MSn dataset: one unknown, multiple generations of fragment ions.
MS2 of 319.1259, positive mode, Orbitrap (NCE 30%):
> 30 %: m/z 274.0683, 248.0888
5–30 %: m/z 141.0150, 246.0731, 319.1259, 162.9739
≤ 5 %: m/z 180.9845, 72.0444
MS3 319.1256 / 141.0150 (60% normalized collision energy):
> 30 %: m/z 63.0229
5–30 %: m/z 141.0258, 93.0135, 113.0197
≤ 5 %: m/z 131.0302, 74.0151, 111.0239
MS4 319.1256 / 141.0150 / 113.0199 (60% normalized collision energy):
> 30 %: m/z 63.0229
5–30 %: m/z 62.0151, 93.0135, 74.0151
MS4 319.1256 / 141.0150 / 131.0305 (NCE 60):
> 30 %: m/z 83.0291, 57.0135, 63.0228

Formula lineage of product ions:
C17H17F2N2O2+, minus C10H14N2O gives C7H3F2O+, minus CO gives C6H3F2+
ADDUCT: [M+H]+
FORMULA: C17H16F2N2O2
SMILES: CCNC(=O)c1ccc(C)c(NC(=O)c2cccc(F)c2F)c1
